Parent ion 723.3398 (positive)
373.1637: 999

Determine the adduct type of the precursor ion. [2M+Na]+
Give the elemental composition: C20H22N4O2
Instrument: Bruker timsTOF Pro 2
Energy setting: 20 eV
CCS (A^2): 269.3
